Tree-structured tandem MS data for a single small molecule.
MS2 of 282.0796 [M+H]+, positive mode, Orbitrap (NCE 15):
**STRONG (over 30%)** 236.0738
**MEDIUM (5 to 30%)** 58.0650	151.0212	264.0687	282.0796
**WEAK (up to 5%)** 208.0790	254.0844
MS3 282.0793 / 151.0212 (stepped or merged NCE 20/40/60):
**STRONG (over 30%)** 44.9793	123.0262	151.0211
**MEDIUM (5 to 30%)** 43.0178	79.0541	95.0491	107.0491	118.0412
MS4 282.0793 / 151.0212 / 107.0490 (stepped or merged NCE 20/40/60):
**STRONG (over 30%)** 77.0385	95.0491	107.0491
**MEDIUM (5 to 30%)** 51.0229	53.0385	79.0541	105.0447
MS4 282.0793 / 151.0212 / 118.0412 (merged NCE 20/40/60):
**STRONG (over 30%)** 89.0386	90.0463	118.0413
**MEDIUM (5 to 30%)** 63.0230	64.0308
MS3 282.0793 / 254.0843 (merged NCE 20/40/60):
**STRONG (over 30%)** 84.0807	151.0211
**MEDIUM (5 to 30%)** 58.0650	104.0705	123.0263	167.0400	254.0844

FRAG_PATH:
C13H16NO4S+, minus C5H9NO3 gives C8H7OS+, minus CS gives C7H7O+
C13H16NO4S+, minus C5H9NO3 gives C8H7OS+, minus HS gives C8H6O+
C13H16NO4S+, minus CO gives C12H16NO3S+
formula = C13H15NO4S
smiles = CC(C)(NC(=O)C1CSc2ccccc2O1)C(=O)O
